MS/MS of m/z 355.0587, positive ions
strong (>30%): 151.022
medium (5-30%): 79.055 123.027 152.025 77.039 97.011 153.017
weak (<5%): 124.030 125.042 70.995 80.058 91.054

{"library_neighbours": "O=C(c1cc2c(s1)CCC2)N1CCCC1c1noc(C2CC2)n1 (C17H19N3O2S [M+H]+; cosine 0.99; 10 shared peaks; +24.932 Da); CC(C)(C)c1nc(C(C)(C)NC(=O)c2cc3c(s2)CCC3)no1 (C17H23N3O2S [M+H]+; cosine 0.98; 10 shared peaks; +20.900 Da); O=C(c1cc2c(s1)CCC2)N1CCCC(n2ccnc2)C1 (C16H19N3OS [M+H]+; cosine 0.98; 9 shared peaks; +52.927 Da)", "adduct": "[M+H]+", "candidate_formulas": "C12H16FO9P (-0.5 ppm), C15H15FN2O3S2 (+1.7 ppm), C12H20Cl2F3O2P (-4.5 ppm), C10H14N2O12 (-9.2 ppm); 155 CHNOPSFCl formulas within 10 ppm", "formula": "C15H15FN2O3S2", "precursor_ion": "C15H16FN2O3S2+", "groups": "amide; aniline nitrogen; sulfonamide; benzene ring; thiophene; aryl fluoride", "smiles": "CS(=O)(=O)Nc1cc(NC(=O)c2cc3c(s2)CCC3)ccc1F", "name": "N-(4-fluoro-3-methanesulfonamidophenyl)-4H,5H,6H-cyclopenta[b]thiophene-2-carboxamide", "instrument": "Bruker timsTOF Pro 2", "collision_energy": "60 eV", "ccs": "182.6"}
